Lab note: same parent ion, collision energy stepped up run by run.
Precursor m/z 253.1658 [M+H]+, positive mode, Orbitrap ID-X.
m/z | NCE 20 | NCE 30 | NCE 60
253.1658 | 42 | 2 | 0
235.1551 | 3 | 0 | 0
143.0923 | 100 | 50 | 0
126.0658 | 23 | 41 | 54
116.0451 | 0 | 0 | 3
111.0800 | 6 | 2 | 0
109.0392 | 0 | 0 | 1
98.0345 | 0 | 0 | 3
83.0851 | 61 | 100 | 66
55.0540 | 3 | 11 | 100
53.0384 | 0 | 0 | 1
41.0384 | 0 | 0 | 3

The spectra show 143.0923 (C5H11N4O+) as the strongest signal at low energy, with 55.0540 (C4H7+) taking its place at high energy.
Question: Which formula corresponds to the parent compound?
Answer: C12H20N4O2
Question: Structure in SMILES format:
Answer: O=C(NCCCc1n[nH]c(=O)[nH]1)C1CCCCC1
